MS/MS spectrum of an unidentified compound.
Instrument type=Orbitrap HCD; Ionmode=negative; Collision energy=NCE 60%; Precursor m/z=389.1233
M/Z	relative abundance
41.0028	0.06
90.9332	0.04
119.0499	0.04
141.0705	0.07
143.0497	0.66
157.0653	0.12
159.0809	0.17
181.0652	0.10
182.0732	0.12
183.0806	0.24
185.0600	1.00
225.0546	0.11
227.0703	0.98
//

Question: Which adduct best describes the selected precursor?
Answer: [M-H]-
Question: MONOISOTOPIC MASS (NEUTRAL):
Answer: 390.1315
Question: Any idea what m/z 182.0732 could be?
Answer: C13H10O-
Question: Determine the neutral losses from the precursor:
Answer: C6H10O5 (an anhydrohexose) to 227.0703
Question: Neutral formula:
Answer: C20H22O8
Question: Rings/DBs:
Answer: 10
Question: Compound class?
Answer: Phenylpropanoids and polyketides > Stilbenes > Stilbene glycosides
Question: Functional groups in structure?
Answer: phenol, alcohol, glycoside, benzene ring
Question: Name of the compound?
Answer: Resveratrol 3-Glucoside
Question: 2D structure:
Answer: OCC1OC(Oc2cc(O)cc(C=Cc3ccc(O)cc3)c2)C(O)C(O)C1O
Question: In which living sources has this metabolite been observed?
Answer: Vitis vinifera, Picea sitchensis, among others
